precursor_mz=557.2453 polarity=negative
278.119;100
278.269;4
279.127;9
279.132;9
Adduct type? [2M-H]-. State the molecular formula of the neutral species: C15H18FNO3. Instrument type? Bruker timsTOF Pro 2. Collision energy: 20 eV. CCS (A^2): 224.9.
